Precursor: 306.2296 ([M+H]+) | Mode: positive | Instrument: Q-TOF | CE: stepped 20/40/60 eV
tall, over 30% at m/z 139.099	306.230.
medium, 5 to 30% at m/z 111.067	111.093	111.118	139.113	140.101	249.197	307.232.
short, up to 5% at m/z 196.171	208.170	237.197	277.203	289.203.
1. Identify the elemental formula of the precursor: C16H28N5O+
2. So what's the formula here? C16H27N5O
3. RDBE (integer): 6
4. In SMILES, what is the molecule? NCC(C(=O)N1CCCn2nncc2C1)C1CCCCCC1
